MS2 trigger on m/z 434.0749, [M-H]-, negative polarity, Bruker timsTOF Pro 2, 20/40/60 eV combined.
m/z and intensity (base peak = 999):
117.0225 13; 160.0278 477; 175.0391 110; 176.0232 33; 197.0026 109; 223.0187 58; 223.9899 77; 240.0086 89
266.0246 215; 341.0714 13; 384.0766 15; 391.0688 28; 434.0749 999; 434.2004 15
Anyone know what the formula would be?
C18H15F2N5O4S
What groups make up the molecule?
sulfonamide, benzene ring, imidazole, pyrimidine
Output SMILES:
CC(NS(=O)(=O)c1ccc2[nH]c(=O)[nH]c(=O)c2c1)c1nc2ccccc2n1C(F)F
